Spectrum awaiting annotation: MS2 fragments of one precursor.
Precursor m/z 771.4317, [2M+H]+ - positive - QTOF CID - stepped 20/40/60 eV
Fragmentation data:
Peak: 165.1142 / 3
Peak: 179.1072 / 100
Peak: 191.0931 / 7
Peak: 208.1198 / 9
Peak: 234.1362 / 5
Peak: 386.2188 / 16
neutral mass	385.2114
precursor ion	C40H55N10O6+
fragments	386.2188 C20H28N5O3+, 234.1362 C11H16N5O+, 208.1198 C9H14N5O+, 191.0931 C9H11N4O+, 179.1072 C11H15O2+
formula	C20H27N5O3
groups	methoxy; aniline nitrogen; urea; benzene ring; piperazine; pyrimidine
smiles	COc1ccc(C(C)NC(=O)N2CCN(c3ncccn3)CC2)c(C)c1OC
